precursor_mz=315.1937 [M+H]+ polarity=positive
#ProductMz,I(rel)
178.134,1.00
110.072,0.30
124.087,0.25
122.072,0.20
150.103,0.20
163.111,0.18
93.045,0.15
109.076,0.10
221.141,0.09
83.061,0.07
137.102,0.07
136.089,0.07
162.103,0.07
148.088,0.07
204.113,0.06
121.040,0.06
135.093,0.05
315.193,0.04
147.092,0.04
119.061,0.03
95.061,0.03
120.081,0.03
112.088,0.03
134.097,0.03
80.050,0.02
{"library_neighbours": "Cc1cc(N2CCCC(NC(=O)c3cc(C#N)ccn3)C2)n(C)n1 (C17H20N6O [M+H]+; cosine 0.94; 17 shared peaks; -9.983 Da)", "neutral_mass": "314.1855", "candidate_formulas": "C16H22N6O (+2.9 ppm), C12H28ClFN4O2 (-6.6 ppm), C10H27ClN6O3 (+9.9 ppm); 23 CHNOPSFCl formulas within 10 ppm", "formula": "C16H22N6O", "fragments": "178.134 C10H16N3+, 124.087 C6H10N3+, 110.072 C5H8N3+", "smiles": "C1CC(NC(=O)c2cnc(C)cn2)CN(c2cc(C)nn2C)C1", "instrument": "Bruker timsTOF Pro 2", "collision_energy": "40 eV", "ccs": "178.3"}
